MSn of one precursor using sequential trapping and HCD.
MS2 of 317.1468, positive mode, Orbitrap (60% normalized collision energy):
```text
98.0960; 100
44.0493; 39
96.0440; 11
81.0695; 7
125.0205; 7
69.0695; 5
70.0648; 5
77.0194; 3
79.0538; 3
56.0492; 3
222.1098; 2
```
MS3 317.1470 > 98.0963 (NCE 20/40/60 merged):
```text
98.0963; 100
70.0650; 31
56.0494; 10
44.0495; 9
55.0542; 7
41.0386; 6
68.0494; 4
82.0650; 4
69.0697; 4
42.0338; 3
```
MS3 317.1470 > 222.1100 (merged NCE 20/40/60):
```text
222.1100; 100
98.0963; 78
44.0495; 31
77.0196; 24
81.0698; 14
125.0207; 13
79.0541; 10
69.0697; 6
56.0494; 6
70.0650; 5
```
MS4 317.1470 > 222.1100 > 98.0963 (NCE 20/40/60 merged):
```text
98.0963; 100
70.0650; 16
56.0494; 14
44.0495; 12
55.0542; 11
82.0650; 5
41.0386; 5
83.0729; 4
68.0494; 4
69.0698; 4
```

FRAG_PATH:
C15H20F3N2O2+ -(C9H8F3NO2)-> C6H12N+
C15H20F3N2O2+ -(C5H5NO)-> C10H15F3NO+ -(C4H3F3O)-> C6H12N+
What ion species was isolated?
[M+H]+
Empirical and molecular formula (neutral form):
C15H19F3N2O2
Output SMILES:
O=C(CCC(F)(F)F)N1CCCC(COc2ccncc2)C1
